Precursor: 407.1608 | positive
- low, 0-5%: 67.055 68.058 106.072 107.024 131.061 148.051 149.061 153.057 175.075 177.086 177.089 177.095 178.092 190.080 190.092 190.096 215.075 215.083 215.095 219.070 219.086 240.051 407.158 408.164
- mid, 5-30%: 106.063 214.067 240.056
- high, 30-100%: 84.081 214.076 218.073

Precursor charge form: [M+Na]+
Candidate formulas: C19H21FN6O2 (+1.5 ppm), C18H31ClF2O2S (+3.8 ppm), C16H22F6N4 (-8.6 ppm); 89 CHNOPSFCl formulas within 10 ppm
What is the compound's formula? C19H21FN6O2
Note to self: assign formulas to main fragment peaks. 219.070 C10H8FN4O+; 218.073 C11H9FN3O+; 214.076 C10H10FN3Na+; 106.063 C5H9NNa+; 84.081 C5H10N+; 67.055 C5H7+
Please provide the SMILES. Cc1nc(C2(NC(=O)Nc3cc(C)n(-c4cccc(F)c4)n3)CCCC2)no1
Identify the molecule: 3-[1-(3-fluorophenyl)-5-methyl-1H-pyrazol-3-yl]-1-[1-(5-methyl-1,2,4-oxadiazol-3-yl)cyclopentyl]urea
Instrument: Bruker timsTOF Pro 2
Collision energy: 40 eV
Collision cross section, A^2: 202.1
